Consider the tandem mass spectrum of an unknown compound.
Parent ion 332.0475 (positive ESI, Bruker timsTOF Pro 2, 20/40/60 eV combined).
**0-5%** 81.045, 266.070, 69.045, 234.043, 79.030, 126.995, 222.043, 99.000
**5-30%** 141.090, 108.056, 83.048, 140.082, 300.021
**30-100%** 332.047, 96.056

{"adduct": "[M+H]+", "neutral_mass": "331.0394", "precursor_ion": "C12H15ClN3O4S+", "fragments": "300.021 C11H11ClN3O3S+, 140.082 C6H10N3O+, 108.056 C5H6N3+, 96.056 C4H6N3+, 81.045 C4H5N2+", "neutral_losses": "CH4O (methanol) to 300.021", "formula": "C12H14ClN3O4S", "rdbe": "7", "groups": "phenol, methoxy, aniline nitrogen, sulfonamide, benzene ring, pyrazole, aryl chloride", "smiles": "COCCn1ccc(NS(=O)(=O)c2ccc(Cl)c(O)c2)n1", "name": "4-chloro-3-hydroxy-N-[1-(2-methoxyethyl)-1H-pyrazol-3-yl]benzene-1-sulfonamide"}
